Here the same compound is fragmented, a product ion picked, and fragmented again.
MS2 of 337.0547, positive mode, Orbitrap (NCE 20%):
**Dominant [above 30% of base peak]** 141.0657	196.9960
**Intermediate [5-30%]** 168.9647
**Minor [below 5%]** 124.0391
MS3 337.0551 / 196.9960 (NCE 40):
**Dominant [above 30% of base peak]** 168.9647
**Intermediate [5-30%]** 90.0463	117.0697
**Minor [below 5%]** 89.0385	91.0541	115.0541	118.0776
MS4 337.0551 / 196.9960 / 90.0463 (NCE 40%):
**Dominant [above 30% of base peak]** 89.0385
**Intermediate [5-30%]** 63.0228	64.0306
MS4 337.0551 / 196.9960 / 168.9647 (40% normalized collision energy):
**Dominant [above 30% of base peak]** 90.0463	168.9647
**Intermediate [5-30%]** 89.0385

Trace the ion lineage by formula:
C15H18BrN2O2+, minus C6H8N2O2 gives C9H10Br+, minus C2H4 gives C7H6Br+
adduct: [M+H]+
formula: C15H17BrN2O2
smiles: Cc1noc(C)c1C(=O)NC(C)(C)c1ccccc1Br
